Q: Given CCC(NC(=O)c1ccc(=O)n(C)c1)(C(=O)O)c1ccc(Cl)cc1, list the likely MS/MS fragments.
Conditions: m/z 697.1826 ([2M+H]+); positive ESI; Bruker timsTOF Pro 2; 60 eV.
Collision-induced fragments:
abundant, > 30 %	349.094, 153.067, 303.090
less abundant, 5–30 %	136.039
low abundance, ≤ 5 %	166.088
Collision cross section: 289.3
